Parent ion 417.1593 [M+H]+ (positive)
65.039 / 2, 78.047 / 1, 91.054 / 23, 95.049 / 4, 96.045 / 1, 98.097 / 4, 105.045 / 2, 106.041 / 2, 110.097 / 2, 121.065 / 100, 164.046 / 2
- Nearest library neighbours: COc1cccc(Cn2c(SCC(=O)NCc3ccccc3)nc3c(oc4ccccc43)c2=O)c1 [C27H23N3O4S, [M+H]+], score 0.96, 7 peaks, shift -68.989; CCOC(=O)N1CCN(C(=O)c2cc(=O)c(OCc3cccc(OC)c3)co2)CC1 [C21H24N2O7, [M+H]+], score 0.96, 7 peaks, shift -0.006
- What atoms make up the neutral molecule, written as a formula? C20H24N4O4S
- Annotated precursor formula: C20H25N4O4S+
- Which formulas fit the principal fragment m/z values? 121.065 C8H9O+; 98.097 C6H12N+; 95.049 C6H7O+; 91.054 C7H7+
- Structure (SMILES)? COc1cccc(Cn2nc3ccc(S(=O)(=O)N4CCC(C)CC4)cn3c2=O)c1
- Which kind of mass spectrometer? Orbitrap ID-X
- CE: NCE 60%
